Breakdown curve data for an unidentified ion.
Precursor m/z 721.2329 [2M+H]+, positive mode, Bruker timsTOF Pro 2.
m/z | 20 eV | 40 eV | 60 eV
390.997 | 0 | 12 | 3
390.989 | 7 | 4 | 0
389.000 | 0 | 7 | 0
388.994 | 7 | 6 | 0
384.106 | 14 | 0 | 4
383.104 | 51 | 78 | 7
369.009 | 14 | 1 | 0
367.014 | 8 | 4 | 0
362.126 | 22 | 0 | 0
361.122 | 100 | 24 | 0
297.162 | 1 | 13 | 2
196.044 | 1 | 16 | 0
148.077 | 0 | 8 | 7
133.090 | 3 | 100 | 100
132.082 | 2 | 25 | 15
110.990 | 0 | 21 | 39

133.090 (C9H11N+) becomes the base peak at high energy, while 361.122 (C18H21N2O4S+) holds that role at low energy.
{"fragments": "361.122 C18H21N2O4S+; 196.044 C9H10NO2S+; 133.090 C9H11N+; 132.082 C9H10N+", "formula": "C18H20N2O4S", "smiles": "COc1ccc(NC(C)=O)cc1S(=O)(=O)N1CCCc2ccccc21"}
